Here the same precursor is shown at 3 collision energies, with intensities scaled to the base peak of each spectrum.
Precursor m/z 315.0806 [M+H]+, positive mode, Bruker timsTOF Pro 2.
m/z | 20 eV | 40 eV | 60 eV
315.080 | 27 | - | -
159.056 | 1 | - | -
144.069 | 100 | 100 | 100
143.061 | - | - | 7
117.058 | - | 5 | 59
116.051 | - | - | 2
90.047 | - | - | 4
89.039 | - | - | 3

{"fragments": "144.069 C9H8N2+", "formula": "C16H14N2O3S", "smiles": "COc1cccc(S(=O)(=O)Nc2cccc3cccnc23)c1"}
